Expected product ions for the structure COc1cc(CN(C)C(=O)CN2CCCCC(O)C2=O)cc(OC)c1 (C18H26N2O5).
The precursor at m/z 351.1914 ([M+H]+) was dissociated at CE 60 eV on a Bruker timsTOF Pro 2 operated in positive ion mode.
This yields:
Intense at m/z 151.076 [C9H11O2+], 114.092 [C6H12NO+], 85.065 [C5H9O+], 70.065 [C4H8N+].
Moderate at m/z 121.065 [C8H9O+], 91.055 [C7H7+], 77.039 [C6H5+], 67.055 [C5H7+].
CCS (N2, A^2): 181.3
